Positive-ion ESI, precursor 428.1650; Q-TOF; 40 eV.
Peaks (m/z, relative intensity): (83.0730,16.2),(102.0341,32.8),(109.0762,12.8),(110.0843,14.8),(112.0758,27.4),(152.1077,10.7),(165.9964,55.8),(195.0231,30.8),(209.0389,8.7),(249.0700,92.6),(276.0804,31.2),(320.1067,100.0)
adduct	[M+H]+
neutral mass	427.1566
precursor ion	C22H26N3O4S+
fragments	320.1067 C15H18N3O3S+; 276.0804 C13H14N3O2S+; 165.9964 C7H4NO2S+; 112.0758 C6H10NO+; 102.0341 C7H4N+
formula	C22H25N3O4S
rdbe	12
groups	amide; nitrile; sulfonamide; benzene ring; piperidine
smiles	Cc1ccc(OCCNC(=O)C2CCN(S(=O)(=O)c3ccc(C#N)cc3)CC2)cc1
